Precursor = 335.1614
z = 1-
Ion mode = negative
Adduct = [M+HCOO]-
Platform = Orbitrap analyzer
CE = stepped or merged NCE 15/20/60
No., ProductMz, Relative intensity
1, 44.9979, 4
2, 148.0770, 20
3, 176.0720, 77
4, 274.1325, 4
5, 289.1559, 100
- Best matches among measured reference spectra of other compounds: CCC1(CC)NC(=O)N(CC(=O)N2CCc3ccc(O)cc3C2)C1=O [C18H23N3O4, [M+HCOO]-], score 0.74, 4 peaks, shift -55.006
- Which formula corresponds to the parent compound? C16H22N2O3
- For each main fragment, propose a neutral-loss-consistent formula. 289.1559 C16H21N2O3-, 274.1325 C15H18N2O3-, 176.0720 C10H10NO2-, 148.0770 C9H10NO-
- SMILES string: COc1cc(C)c(NC(=O)C2CCCC(=O)N2)c(C)c1C
